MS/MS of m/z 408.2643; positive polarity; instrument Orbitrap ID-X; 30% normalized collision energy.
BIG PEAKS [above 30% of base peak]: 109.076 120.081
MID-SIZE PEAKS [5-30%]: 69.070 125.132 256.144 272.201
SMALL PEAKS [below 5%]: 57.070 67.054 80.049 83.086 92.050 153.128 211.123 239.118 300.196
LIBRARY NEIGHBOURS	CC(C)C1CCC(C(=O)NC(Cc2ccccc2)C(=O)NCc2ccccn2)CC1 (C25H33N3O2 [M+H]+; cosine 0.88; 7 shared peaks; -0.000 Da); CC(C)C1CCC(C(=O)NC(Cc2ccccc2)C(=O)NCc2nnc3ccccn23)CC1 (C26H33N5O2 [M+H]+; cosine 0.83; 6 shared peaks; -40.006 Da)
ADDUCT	[M+H]+
FORMULA	C25H33N3O2
CLASS	Organic acids and derivatives > Carboxylic acids and derivatives
SMILES	CC(C)C1CCC(C(=O)NC(Cc2ccccc2)C(=O)NCc2cccnc2)CC1
NAME	trans-N-[(2R)-1-oxo-3-phenyl-1-(pyridin-3-ylmethylamino)propan-2-yl]-4-propan-2-ylcyclohexane-1-carboxamide
